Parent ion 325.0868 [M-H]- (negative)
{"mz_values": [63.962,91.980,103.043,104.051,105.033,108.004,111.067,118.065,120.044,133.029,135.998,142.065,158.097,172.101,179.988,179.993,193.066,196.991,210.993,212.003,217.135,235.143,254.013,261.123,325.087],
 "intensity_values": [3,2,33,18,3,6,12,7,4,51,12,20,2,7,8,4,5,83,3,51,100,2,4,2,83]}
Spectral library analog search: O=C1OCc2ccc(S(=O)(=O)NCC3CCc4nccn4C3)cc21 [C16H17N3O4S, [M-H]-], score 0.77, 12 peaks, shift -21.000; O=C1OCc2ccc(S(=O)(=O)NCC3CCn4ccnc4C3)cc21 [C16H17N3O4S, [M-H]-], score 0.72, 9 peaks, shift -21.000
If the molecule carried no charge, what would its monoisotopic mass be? 326.0936
What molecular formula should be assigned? C14H18N2O5S
What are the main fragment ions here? 212.003 C8H6NO4S-, 196.991 C8H5O4S-, 133.029 C8H5O2-
Sum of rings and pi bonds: 7
Q: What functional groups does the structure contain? lactone, tertiary amine, sulfonamide, benzene ring, morpholine
Annotated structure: CN1CCOC(CNS(=O)(=O)c2ccc3c(c2)C(=O)OC3)C1
Instrument: Bruker timsTOF Pro 2
Which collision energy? 40 eV
CCS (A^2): 177.9
